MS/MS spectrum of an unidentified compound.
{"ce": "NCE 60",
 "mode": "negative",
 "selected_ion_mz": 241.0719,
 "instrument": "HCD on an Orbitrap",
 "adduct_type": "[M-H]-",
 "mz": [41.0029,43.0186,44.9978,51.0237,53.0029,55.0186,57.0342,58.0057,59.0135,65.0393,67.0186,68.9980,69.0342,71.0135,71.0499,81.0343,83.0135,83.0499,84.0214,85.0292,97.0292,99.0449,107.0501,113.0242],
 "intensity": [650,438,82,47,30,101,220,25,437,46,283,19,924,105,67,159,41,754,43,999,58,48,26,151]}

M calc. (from [M-H]-): 241.0719 + 1.0073 = 242.0792 Da
The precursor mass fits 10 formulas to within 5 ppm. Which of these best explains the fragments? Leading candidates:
C11H14O6 +0.6 ppm, 100%
C9H16F2O3S +1.5 ppm, 100%
C8H15FO7 -4.1 ppm, 85%
C12H10N4O2 -5.0 ppm, 97%
Rather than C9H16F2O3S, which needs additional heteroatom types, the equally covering C11H14O6 is selected (+0.6 ppm, RDBE 5).
The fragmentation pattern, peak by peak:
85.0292 C4H5O2-, loss of C7H8O4
83.0499 C5H7O-, loss of C6H6O5
69.0342 C4H5O-, loss of C7H8O5
43.0186 C2H3O-, loss of C9H10O5
41.0029 C2HO-, loss of C9H12O5
Putative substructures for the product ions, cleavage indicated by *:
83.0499 *C(O)C(*)C=CC
69.0342 *OC(*)C=CC
Biosynthetic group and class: Polyketides / Cyclic polyketides / Fungal cyclic polyketides (Miscellaneous)
Record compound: Massarilactone D [C11H14O6] CC=CC1OC2=C(C(=O)OC2(C)O)C(O)C1O
